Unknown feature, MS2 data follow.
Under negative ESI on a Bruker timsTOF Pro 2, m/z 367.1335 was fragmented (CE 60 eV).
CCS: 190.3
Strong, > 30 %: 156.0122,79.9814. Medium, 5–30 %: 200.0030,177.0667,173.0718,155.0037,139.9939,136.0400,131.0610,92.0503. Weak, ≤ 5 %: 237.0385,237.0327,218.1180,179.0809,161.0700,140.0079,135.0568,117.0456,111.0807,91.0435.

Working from [M-H]-: M = 367.1335 + 1.0073 = 368.1408 Da.
The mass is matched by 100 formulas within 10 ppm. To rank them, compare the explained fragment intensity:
C17H24N2O5S +0.5 ppm, 99%
C16H22FN4O3P -1.6 ppm, 98%
C11H25N6O4PS +3.3 ppm, 96%
Chosen: C17H24N2O5S. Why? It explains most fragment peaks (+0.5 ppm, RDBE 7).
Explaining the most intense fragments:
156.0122 C6H6NO2S-, loss of C11H17NO3
139.9939 C6H4O2S-, loss of C11H19N2O3
136.0400 C7H6NO2-, loss of C10H17NO3S
92.0503 C6H6N-, loss of C11H17NO5S
79.9814 H2NO2S-, loss of C17H21NO3
Structural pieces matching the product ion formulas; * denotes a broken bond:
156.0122 *c1ccc(S(N)(=O)=O)cc1
139.9939 *c1ccc(S(*)(=O)=O)cc1
79.9814 *S(N)(=O)=O
Final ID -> C1CCCC(C2COCCN2C(=O)c2ccc(S(N)(=O)=O)cc2)C1O | C17H24N2O5S
